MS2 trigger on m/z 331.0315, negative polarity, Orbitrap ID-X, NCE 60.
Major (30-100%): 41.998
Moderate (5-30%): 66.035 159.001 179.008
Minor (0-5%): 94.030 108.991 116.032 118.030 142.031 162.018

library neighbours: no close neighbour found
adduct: [M+Cl]-
formula: C10H11F3N2O5
fragments: 179.008 C5H2F3N2O2-; 159.001 C5HF2N2O2-; 41.998 CNO-
class: Pyrimidine nucleosides / Pyrimidine 2-deoxyribonucleosides
smiles: O=c1[nH]c(=O)n(C2CC(O)C(CO)O2)cc1C(F)(F)F
name: Trifluridine
